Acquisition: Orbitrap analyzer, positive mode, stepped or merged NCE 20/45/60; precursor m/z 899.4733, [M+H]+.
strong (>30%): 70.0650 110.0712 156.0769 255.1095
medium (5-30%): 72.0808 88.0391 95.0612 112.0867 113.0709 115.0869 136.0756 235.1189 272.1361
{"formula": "C41H62N12O11", "rdbe": "17", "smiles": "CCC(C)C(NC(=O)C(Cc1ccc(O)cc1)NC(=O)C(NC(=O)C(CCCN=C(N)N)NC(=O)C(N)CC(=O)O)C(C)C)C(=O)NC(Cc1cnc[nH]1)C(=O)N1CCCC1C(=O)O", "name": "Angiotensin (1-7)"}
